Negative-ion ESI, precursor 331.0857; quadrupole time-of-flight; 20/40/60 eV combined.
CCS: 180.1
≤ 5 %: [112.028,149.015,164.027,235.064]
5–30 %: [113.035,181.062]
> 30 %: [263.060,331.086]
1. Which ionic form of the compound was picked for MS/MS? [M-H]-
2. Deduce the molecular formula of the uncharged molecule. C17H17ClN2O3
3. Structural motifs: amide; benzene ring; furan; aryl chloride
4. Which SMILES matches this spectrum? CC(NC(=O)c1ccco1)C(=O)NC1CCc2c(Cl)cccc21
